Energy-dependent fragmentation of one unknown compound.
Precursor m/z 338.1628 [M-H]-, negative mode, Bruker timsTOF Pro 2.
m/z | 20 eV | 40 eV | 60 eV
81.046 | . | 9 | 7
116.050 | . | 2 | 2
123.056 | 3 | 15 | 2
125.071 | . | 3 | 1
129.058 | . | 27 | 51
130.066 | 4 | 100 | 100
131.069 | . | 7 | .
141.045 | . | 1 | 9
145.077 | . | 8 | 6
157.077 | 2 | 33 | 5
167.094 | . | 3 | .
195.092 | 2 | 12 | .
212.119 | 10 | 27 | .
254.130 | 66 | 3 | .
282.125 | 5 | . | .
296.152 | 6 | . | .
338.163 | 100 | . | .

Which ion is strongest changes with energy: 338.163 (C18H20N5O2-) at the low end, 130.066 (C9H8N-) at the high end.
1. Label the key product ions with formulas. 254.130 C15H16N3O-, 212.119 C13H14N3-, 195.092 C13H11N2-, 157.077 C10H9N2-, 130.066 C9H8N-, 129.058 C9H7N-, 123.056 C6H7N2O-
2. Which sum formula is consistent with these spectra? C18H21N5O2
3. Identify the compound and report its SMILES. CC(=O)NC1(c2nc(C)no2)CCN(Cc2cccc3cc[nH]c23)C1
